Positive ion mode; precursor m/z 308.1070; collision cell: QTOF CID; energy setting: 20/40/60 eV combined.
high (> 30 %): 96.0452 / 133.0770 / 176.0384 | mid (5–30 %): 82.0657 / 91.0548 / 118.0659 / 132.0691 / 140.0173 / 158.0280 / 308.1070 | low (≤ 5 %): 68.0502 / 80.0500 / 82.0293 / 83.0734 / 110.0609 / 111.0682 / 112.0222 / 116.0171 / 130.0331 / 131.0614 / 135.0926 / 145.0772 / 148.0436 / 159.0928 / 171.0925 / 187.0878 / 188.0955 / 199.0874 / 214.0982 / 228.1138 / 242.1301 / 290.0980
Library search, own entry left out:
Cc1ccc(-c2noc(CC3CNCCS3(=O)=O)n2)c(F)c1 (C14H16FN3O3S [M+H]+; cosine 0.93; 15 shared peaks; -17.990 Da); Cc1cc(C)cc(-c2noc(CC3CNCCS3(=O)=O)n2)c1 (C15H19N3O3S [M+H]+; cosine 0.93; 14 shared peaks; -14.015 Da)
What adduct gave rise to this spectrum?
[M+H]+
State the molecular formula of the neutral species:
C14H17N3O3S
Assign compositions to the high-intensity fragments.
133.0770 C8H9N2+, 91.0548 C7H7+, 82.0657 C5H8N+
Anyone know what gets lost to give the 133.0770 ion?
C6H9NO3S
Structure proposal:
Cc1cccc(-c2noc(CC3CNCCS3(=O)=O)n2)c1
